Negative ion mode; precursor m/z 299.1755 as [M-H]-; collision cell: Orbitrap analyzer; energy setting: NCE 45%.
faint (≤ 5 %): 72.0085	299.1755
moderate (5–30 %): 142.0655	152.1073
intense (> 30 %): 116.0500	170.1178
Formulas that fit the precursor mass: C13H24F4N2O (+1.0 ppm), C18H24N2O2 (-3.3 ppm), C9H26FN6O2P (-3.7 ppm), C16H23F3N2 (+4.8 ppm); 9 CHNOPSFCl formulas within 5 ppm. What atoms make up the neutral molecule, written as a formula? C18H24N2O2. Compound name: N-(cyclohexylmethyl)tryptophan. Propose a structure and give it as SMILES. O=C(O)C(Cc1c[nH]c2ccccc12)NCC1CCCCC1.
